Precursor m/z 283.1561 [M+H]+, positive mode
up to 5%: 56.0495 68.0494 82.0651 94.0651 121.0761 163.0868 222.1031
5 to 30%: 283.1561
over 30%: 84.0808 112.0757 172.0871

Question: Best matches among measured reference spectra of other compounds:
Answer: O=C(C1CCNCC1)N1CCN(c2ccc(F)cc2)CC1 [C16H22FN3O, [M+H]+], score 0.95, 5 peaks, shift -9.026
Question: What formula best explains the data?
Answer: C16H18N4O
Question: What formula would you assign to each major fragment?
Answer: 172.0871 C10H10N3+; 112.0757 C6H10NO+; 84.0808 C5H10N+
Question: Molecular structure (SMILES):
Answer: O=C(Nc1cnc(-c2ccccc2)nc1)C1CCNCC1
Question: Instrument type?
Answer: Orbitrap ID-X
Question: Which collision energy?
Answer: NCE 30%
